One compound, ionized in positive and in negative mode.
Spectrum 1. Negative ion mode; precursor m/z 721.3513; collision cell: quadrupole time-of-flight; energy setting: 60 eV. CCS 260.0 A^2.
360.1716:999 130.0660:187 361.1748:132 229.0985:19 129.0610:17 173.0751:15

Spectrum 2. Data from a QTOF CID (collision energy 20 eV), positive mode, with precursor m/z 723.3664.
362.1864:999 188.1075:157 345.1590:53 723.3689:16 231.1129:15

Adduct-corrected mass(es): 361.1793 from 721.3513 as [2M-H]-; 361.1796 from 723.3664 as [2M+H]+.
MolecularFormula: C22H23N3O2
Main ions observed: from the [2M+H]+ precursor, 362.1864 C22H24N3O2+; 345.1590 C22H21N2O2+; 188.1075 C12H14NO+
SMILES: c1(C)ccc2[nH]c(C(=O)NC(C)c3cccc(N4CCCC4=O)c3)cc2c1
